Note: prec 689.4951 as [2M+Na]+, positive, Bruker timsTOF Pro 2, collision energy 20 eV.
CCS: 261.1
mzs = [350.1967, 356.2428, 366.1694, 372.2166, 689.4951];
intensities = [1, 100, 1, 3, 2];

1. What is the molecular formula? C18H31N5O
